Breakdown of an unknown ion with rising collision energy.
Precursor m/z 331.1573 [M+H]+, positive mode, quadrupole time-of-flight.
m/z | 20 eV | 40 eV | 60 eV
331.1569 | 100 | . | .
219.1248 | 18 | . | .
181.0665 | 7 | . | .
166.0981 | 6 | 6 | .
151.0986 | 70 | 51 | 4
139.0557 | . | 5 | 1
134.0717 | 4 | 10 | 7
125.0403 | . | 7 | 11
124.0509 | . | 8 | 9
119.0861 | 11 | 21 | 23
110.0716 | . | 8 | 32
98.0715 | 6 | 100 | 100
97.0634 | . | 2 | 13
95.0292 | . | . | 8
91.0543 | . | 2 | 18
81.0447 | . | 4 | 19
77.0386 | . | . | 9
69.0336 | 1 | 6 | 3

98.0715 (C4H8N3+) becomes the base peak at high energy, while 331.1569 (C17H20FN4O2+) holds that role at low energy.
1. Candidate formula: C17H19FN4O2
2. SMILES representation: Cc1cc(NC(=O)CCCOc2ccccc2F)n(CCC#N)n1
